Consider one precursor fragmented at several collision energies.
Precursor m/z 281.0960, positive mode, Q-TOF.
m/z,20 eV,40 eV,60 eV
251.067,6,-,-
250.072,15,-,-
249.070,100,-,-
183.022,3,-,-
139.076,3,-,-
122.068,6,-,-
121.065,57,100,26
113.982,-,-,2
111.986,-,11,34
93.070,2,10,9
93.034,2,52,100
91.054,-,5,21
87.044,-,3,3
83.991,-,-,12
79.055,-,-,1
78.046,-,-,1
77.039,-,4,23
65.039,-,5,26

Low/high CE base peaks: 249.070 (C12H13N2O2S+) / 93.034 (C6H5O+).
Adduct: [M+H]+
Fragments: 249.070 C12H13N2O2S+, 121.065 C8H9O+, 111.986 C4H2NOS+, 93.070 C7H9+, 93.034 C6H5O+, 91.054 C7H7+, 83.991 C3H2NS+, 77.039 C6H5+
Formula: C13H16N2O3S
Smiles: COC(=O)C1C2CCC(C2)C1NC(=O)c1cscn1
